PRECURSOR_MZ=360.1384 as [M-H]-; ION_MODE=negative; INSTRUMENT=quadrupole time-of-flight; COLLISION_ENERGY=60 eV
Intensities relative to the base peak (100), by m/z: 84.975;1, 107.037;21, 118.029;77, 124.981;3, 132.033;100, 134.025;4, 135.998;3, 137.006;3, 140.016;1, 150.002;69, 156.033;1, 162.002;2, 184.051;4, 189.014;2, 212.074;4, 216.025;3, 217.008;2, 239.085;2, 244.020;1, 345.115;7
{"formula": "C18H23N3O3S", "groups": "amide; methoxy; aniline nitrogen; benzene ring; morpholine; thiazole", "smiles": "C1C(C)OCC(C)(C)N1C(=O)c1csc(Nc2ccc(OC)cc2)n1", "name": "N-(4-methoxyphenyl)-4-(2,5,5-trimethylmorpholine-4-carbonyl)-1,3-thiazol-2-amine"}
